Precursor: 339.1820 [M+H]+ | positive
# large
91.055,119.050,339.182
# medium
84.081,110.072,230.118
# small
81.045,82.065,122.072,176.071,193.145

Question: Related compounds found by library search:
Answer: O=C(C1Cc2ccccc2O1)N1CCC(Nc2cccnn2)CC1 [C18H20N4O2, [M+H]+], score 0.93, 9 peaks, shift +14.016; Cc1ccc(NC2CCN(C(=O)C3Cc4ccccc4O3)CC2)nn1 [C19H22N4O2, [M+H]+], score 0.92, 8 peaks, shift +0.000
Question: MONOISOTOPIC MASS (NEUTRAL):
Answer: 338.1743
Question: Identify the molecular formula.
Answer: C19H22N4O2
Question: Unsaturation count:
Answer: 11
Question: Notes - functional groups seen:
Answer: amide; benzene ring; piperidine
Question: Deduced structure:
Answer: CN(c1cccnn1)C1CCN(C(=O)C2Cc3ccccc3O2)CC1
Question: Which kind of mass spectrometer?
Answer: Bruker timsTOF Pro 2
Question: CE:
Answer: stepped 20/40/60 eV
Question: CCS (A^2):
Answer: 174.5
